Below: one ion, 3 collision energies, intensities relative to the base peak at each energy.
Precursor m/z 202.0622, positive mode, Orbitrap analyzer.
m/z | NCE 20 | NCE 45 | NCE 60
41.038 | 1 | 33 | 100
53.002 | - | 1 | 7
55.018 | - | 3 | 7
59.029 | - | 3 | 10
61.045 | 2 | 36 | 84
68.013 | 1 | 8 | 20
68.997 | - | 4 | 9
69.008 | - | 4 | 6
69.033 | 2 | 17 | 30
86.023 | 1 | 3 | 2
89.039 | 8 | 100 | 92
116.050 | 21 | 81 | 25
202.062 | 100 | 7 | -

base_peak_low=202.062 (C7H9FN3O3+); base_peak_high=41.038 (C3H5+)
Ion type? [M+H]+. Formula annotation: C7H8FN3O3. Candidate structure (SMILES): O=C(O)c1cn(C2COCC2F)nn1.
